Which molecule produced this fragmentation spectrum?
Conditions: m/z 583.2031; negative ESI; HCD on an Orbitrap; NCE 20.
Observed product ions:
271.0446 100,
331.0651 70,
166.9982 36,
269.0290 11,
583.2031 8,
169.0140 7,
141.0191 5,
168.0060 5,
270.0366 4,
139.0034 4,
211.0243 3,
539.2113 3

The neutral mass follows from [M-H]- as 583.2031 + 1.0073 = 584.2104 Da.
Q: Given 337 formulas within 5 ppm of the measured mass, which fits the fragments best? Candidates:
C21H29FN10O9 +0.1 ppm, 100%
C25H38F2O11S +0.1 ppm, 100%
C29H33FN4O6S -0.2 ppm, 100%
C27H36O14 -0.2 ppm, 100%
C29H39ClFO7P -0.4 ppm, 100%
Candidate C27H36O14 preferred (-0.2 ppm, RDBE 10); candidates such as C21H29FN10O9 achieve the same coverage only with more heteroatom kinds.
Top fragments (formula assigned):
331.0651 C13H15O10-, loss of C14H20O4
271.0446 C11H11O8-, loss of C16H24O6
270.0366 C11H10O8-, loss of C16H25O6
269.0290 C11H9O8-, loss of C16H26O6
169.0140 C7H5O5-, loss of C20H30O9; gallate
168.0060 C7H4O5-, loss of C20H31O9
166.9982 C7H3O5-, loss of C20H32O9
141.0191 C6H5O4-, loss of C21H30O10
139.0034 C6H3O4-, loss of C21H32O10
Structural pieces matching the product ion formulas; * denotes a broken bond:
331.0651 *OC1OC(COC(=O)c2cc(O)c(O)c(O)c2)C(O)C(O)C1O
271.0446 *OC(COC(=O)c1cc(O)c(O)c(O)c1)C(O)C(*)O
270.0366 *OC(COC(=O)c1cc(O)c(O)c(O)c1)C(O)C(*)O
269.0290 *OC(COC(=O)c1cc(O)c(O)c(O)c1)C(O)C(*)O
Which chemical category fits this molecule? Benzenoids > Benzene and substituted derivatives > Benzoic acids and derivatives
Output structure CC(C)(O)C=C1C(=O)C(C)(C)C(=O)C(C)(C)C1(O)OC1OC(COC(=O)c2cc(O)c(O)c(O)c2)C(O)C(O)C1O, formula C27H36O14.
